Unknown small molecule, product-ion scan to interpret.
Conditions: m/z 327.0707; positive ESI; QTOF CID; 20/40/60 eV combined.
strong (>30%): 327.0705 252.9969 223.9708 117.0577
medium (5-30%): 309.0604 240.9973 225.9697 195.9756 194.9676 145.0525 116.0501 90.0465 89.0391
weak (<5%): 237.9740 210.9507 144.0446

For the [M+H]+ case the neutral comes to 327.0707 - 1.0073 = 326.0634 Da.
The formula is C14H19BrN2O2 (+1.3 ppm, RDBE 6).
The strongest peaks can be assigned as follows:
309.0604 C14H18BrN2O+, loss of water (H2O)
252.9969 C10H10BrN2O+, loss of C4H10O
240.9973 C9H10BrN2O+, loss of C5H10O
223.9708 C9H7BrNO+, loss of C5H13NO
195.9756 C8H7BrN+, loss of C6H13NO2
145.0525 C9H7NO+, loss of C5H13BrNO
117.0577 C8H7N+, loss of C6H13BrNO2
Product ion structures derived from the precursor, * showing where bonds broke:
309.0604 *C(CNC(=O)c1cc(Br)cnc1C1CC1)C(C)C
252.9969 *CNC(=O)c1cc(Br)cnc1C1CC1
240.9973 *NC(=O)c1cc(Br)cnc1C1CC1
223.9708 *C(=O)c1cc(Br)cnc1C1CC1
Thus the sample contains 5-bromo-2-cyclopropyl-N-(2-hydroxy-3-methylbutyl)pyridine-3-carboxamide (C14H19BrN2O2), drawn as CC(C)C(O)CNC(=O)c1cc(Br)cnc1C1CC1.
